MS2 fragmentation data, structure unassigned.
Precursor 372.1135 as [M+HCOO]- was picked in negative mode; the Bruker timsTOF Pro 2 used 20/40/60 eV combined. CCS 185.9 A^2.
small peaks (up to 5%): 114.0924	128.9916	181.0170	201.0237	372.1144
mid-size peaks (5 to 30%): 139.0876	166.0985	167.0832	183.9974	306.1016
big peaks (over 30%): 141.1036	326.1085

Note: [M+HCOO]- assumed; M = 372.1135 - 44.9982 = 327.1153 Da.
45 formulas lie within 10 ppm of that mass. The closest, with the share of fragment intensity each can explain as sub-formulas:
C16H17N5OS -0.3 ppm, 100%
C15H19ClFN3O2 +1.0 ppm, 100%
C13H15F2N5O3 +3.1 ppm, 100%
C18H18ClN3O +4.5 ppm, 100%
C17H18N3O2P +5.0 ppm, 100%
In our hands C15H19ClFN3O2 and C16H17N5OS covered the product ions equally; we went with C15H19ClFN3O2 (+1.0 ppm, RDBE 7).
Subformula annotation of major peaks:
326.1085 C15H18ClFN3O2-, loss of formic acid from the adduct (CH2O2)
306.1016 C15H17ClN3O2-, loss of CH3FO2
166.0985 C8H12N3O-, loss of C8H8ClFO3
141.1036 C7H13N2O-, loss of C9H7ClFNO3
139.0876 C7H11N2O-, loss of C9H9ClFNO3
Our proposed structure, CNC(=O)C1CCCC1NC(=O)NCc1ccc(Cl)cc1F, matches the formula C15H19ClFN3O2.
